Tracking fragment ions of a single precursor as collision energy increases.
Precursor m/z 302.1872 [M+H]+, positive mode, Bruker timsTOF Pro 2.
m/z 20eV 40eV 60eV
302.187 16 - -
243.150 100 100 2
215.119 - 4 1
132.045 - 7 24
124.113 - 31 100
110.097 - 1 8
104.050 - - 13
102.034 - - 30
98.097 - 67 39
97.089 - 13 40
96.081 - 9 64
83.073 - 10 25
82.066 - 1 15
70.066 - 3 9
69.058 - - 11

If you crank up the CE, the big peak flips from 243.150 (C15H19N2O+) to 124.113 (C8H14N+).
{"formula": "C17H23N3O2", "smiles": "N#Cc1cccc(OCCCN2CCCCC2CC(N)=O)c1"}
